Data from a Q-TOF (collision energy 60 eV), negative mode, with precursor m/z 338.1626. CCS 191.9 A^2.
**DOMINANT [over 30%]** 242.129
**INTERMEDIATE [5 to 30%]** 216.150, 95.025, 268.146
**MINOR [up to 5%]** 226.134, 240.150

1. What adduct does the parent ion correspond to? [M-H]-
2. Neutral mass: 339.1695
3. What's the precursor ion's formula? C18H20N5O2-
4. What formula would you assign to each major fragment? 242.129 C14H16N3O-; 226.134 C14H16N3-; 216.150 C13H18N3-; 95.025 C4H3N2O-
5. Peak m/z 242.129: C14H16N3O-
6. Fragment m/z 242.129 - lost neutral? C4H4N2O
7. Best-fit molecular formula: C18H21N5O2
8. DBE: 11
9. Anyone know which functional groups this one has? amide; pyrazole
10. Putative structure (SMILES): O=C(Nc1cc(C23CC4CC(CC(C4)C2)C3)[nH]n1)c1ccc(=O)[nH]n1
11. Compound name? N-[5-(adamantan-1-yl)-1H-pyrazol-3-yl]-6-oxo-1,6-dihydropyridazine-3-carboxamide
